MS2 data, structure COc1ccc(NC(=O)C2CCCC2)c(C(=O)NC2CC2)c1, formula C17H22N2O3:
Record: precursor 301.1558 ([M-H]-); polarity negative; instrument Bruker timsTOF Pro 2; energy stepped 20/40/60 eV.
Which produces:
{"x": [106.030, 107.037, 118.029, 134.024, 161.035, 190.075, 203.096, 205.098, 217.062, 243.114, 258.114, 286.132, 301.156],
 "int": [29, 101, 26, 197, 165, 116, 53, 256, 266, 40, 40, 237, 1000],
 "ion": ["", "", "C7H4NO-", "", "C8H5N2O2-", "C10H10N2O2-", "C12H13NO2-", "C11H13N2O2-", "C11H9N2O3-", "C14H15N2O2-", "C15H16NO3-", "C16H18N2O3-", "C17H21N2O3-"]}
Ion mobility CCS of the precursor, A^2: 191.4
